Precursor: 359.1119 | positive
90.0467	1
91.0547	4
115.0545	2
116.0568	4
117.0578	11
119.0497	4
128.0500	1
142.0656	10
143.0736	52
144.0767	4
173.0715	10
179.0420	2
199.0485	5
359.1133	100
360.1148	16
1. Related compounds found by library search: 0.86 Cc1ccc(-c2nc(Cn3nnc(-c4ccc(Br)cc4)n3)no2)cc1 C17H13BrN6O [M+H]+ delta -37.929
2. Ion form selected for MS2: [M+H]+
3. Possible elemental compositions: C14H25Cl2FN2OS (-0.7 ppm), C18H13F3N4O (+1.3 ppm), C15H14F4N4O2 (-1.9 ppm), C14H28Cl2N2S2 (-6.9 ppm), C13H20F2O9 (-8.1 ppm); 112 CHNOPSFCl formulas within 10 ppm
4. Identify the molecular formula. C18H13F3N4O
5. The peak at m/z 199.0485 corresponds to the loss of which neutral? C9H8N2O
6. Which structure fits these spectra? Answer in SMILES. Cc1ccc(-c2nc(Cn3c(C(F)(F)F)nc4ccccc43)no2)cc1
7. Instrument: Bruker timsTOF Pro 2
8. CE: stepped 20/40/60 eV
9. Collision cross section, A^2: 179.2
